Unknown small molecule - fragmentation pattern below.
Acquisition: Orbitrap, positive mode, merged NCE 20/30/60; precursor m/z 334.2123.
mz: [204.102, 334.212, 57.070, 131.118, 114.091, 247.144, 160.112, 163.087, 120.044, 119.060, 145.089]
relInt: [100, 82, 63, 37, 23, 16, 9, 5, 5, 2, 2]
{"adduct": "[M+H]+", "precursor_ion": "C18H28N3O3+", "formula": "C18H27N3O3", "groups": "amide; tertiary amine; benzene ring; morpholine", "smiles": "c1cccc(C(=O)NCCN2CCOCC2)c1NC(=O)C(C)(C)C"}
